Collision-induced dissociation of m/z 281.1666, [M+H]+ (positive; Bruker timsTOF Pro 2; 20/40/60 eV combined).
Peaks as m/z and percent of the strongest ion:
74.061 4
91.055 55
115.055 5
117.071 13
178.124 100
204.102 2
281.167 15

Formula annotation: C15H21FN2O2
Which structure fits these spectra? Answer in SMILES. C(CCF)NC(=O)N1CCOC(Cc2ccccc2)C1
